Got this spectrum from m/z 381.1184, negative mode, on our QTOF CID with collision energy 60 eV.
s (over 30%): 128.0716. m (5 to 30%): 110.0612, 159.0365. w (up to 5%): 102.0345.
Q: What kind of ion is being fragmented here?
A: [M-H]-
Q: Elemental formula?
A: C17H17F3N4O3
Q: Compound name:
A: rac-(1R,3S)-3-({[1-phenyl-5-(trifluoromethyl)-1H-pyrazol-4-yl]carbamoyl}amino)cyclopentane-1-carboxylic acid
Q: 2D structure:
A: OC(=O)C1CCC(NC(=O)Nc2cnn(-c3ccccc3)c2C(F)(F)F)C1
